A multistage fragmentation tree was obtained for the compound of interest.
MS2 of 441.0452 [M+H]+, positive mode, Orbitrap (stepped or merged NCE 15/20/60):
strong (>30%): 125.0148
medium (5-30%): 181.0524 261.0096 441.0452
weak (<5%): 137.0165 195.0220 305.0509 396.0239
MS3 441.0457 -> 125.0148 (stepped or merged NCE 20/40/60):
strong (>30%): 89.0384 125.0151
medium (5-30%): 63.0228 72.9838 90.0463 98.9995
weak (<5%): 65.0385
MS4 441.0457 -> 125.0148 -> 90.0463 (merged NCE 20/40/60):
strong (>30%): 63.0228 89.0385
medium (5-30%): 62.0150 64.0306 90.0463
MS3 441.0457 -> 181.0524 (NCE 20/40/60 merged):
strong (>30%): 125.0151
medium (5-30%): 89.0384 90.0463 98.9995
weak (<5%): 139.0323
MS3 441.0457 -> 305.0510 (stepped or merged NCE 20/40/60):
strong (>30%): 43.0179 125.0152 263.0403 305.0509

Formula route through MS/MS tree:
C17H18ClN4O4S2+ -(C10H12N4O4S2)-> C7H6Cl+ -(Cl)-> C7H6+
C17H18ClN4O4S2+ -(C8H8N2O4S2)-> C9H10ClN2+
{"formula": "C17H17ClN4O4S2", "name": "N-[(2-CHLOROPHENYL)METHYL]-2-[2-METHYL-5-(5-METHYL-1,2,4-OXADIAZOL-3-YL)THIOPHENE-3-SULFONAMIDO]ACETAMIDE", "smiles": "n1c(-c2cc(S(=O)(=O)NCC(=O)NCc3ccccc3Cl)c(C)s2)noc1C"}
